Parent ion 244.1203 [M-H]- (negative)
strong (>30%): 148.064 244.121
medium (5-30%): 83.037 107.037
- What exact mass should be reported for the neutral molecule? 245.1277
- What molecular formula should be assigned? C12H15N5O
- Fragment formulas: 148.064 C6H6N5-
- 2D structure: Cc1cc(NC2C=CC(CO)C2)n2ncnc2n1
- MS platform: Bruker timsTOF Pro 2
- Energy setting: 20/40/60 eV combined
- CCS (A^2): 167.9
